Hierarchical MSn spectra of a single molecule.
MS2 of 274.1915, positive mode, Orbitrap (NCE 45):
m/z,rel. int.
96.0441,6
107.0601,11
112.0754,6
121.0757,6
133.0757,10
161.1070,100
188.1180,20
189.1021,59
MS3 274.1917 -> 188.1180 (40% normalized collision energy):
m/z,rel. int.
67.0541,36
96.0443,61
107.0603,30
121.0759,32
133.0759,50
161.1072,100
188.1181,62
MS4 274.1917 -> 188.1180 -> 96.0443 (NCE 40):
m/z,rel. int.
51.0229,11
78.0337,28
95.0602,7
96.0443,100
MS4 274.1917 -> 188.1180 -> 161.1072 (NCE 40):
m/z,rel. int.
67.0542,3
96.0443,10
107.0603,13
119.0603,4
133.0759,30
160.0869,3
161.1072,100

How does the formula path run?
C16H24N3O+ -(C5H10O)-> C11H14N3+ -(CHN)-> C10H13N2+
{"adduct": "[M+H]+", "formula": "C16H23N3O", "smiles": "O=C(NC1CCCC1)C1CCCN(c2ccccn2)C1"}
